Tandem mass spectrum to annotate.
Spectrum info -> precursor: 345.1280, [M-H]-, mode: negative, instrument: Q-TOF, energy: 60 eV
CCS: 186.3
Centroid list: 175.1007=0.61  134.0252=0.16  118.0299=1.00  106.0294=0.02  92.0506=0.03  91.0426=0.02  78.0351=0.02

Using [M-H]-, the arithmetic 345.1280 + 1.0073 gives 346.1353 Da for M.
Formula: C18H22N2O3S, +0.5 ppm, RDBE 9 (one of 76 candidates at 10 ppm).
Major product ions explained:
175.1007 C11H13NO-, loss of C7H8NO2S
118.0299 C7H4NO-, loss of C11H17NO2S
Likely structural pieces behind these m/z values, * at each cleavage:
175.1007 *c1ccc(NC(=O)C(C)(C)C)cc1
118.0299 *C(=O)Nc1ccc(*)cc1
Answer: 2,2-dimethyl-N-{4-[methyl(phenyl)sulfamoyl]phenyl}propanamide; C18H22N2O3S; CN(c1ccccc1)S(=O)(=O)c1ccc(NC(=O)C(C)(C)C)cc1
